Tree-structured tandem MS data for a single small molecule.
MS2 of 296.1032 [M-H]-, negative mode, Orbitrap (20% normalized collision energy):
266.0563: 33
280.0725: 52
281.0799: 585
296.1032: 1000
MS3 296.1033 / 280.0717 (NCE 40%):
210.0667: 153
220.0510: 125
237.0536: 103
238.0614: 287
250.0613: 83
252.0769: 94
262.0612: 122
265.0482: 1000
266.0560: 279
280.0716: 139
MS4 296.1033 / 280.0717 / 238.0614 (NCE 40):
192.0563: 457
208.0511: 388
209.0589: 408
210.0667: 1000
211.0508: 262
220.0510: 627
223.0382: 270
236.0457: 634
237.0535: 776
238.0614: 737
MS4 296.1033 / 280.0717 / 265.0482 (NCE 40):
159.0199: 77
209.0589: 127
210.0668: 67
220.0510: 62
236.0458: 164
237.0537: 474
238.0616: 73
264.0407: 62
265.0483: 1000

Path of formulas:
C16H14N3O3-, minus CH4 gives C15H10N3O3-, minus C2H2O gives C13H8N3O2-
C16H14N3O3-, minus CH4 gives C15H10N3O3-, minus CH3 gives C14H7N3O3-
Formula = C16H15N3O3
Class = Diazanaphthalenes / Benzodiazines
Name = whi-p180
Smiles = c1(OC)cc2c(Nc3cccc(O)c3)ncnc2cc1OC
